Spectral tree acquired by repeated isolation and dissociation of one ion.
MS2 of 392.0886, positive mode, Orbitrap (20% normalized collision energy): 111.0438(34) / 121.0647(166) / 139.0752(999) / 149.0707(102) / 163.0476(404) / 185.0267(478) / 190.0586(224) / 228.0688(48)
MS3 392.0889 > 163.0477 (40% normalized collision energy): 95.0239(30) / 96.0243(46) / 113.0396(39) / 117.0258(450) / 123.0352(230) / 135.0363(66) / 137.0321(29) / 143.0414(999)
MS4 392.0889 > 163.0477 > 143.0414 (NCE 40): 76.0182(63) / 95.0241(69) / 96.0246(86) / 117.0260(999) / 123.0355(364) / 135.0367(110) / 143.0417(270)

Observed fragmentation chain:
C15H17F3N3O4S+ -(C9H11NO4S)-> C6H6F3N2+ -(FH)-> C6H5F2N2+
1. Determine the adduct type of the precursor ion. [M+H]+
2. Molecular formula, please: C15H16F3N3O4S
3. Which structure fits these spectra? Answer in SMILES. CCOc1cccc(S(=O)(=O)NC(=O)C(C)n2ccc(C(F)(F)F)n2)c1
